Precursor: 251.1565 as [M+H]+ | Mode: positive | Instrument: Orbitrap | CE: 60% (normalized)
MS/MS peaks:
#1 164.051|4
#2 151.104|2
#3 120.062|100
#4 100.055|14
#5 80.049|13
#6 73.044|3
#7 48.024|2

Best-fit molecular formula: C11H20F2N2O2
Inferred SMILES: CNCC1CC(F)(F)CN1C(=O)OC(C)(C)C
